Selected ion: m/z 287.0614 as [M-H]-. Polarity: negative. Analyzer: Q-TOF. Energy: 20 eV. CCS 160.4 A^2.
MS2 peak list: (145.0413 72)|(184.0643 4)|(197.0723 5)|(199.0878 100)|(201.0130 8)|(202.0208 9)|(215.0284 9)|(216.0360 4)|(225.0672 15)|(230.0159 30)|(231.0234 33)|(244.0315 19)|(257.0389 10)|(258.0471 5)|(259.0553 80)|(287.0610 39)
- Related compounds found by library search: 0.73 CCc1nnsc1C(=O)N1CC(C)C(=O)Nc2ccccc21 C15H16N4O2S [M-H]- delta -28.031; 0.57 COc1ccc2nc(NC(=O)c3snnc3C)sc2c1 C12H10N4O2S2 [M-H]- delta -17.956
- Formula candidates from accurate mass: C11H6F2N8 (+1.1 ppm), C13H12N4O2S (+2.0 ppm), C8H16O11 (-2.0 ppm), C10H11ClF2N6 (-5.2 ppm), C16H14FO2P (-10.0 ppm); 49 CHNOPSFCl formulas within 10 ppm
- Anyone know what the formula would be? C13H12N4O2S
- Identify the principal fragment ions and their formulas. 259.0553 C13H11N2O2S-, 257.0389 C13H9N2O2S-, 244.0315 C12H8N2O2S-, 230.0159 C11H6N2O2S-, 215.0284 C11H7N2OS-, 202.0208 C10H6N2OS-, 201.0130 C10H5N2OS-, 145.0413 C8H5N2O-
- Functional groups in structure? amide, lactam, benzene ring
- Molecular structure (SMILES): CCc1nnsc1C(=O)N1CC(=O)Nc2ccccc21
